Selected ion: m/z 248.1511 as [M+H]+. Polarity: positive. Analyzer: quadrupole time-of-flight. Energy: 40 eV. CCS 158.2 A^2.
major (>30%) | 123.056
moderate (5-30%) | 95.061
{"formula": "C12H17N5O", "fragments": "123.056 C6H7N2O+; 95.061 C5H7N2+", "groups": "amide, imidazole, pyrazole", "smiles": "CN(Cc1nccn1C)C(=O)c1cnn(C)c1C"}
